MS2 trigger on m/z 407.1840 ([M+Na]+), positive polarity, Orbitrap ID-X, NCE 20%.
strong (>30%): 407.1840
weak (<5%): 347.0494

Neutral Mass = 384.1950
Formula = C24H24N4O
